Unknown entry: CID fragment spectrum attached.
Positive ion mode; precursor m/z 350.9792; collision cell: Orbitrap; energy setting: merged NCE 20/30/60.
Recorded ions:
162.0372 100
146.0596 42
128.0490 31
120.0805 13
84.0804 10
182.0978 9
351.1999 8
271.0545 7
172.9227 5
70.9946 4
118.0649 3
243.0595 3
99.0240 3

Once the [M+H]+ adduct is accounted for, M = 350.9792 - 1.0073 = 349.9719 Da.
Allowing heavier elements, C14H11BrN2O2S fits at -1.5 ppm (RDBE 10).
Working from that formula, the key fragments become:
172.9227 C5H2BrO2+, loss of C9H10N2S
162.0372 C9H8NS+, loss of C5H4BrNO2
120.0805 C8H10N+, loss of C6H2BrNO2S
70.9946 C3H3S+, loss of C11H9BrN2O2
Which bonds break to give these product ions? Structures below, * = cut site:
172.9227 *C(=O)c1ccc(Br)o1
162.0372 *C(=S)N1CCc2ccccc21
120.0805 *N1CCc2ccccc21
Identified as O=C(NC(=S)N1CCc2ccccc21)c1ccc(Br)o1 (molecular formula C14H11BrN2O2S).
